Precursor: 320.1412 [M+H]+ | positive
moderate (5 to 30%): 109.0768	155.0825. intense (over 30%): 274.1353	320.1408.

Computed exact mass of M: 319.1332
Q: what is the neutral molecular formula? C16H18FN3O3
Major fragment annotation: 274.1353 C15H17FN3O+
Resolved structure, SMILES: Cc1cc(C)n(CC(=O)NC(Cc2ccc(F)cc2)C(=O)O)n1
Library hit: 2-[2-(3,5-dimethyl-1H-pyrazol-1-yl)acetamido]-3-(4-fluorophenyl)propanoic acid
Which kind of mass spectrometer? Bruker timsTOF Pro 2
Energy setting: 20 eV
CCS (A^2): 172.1
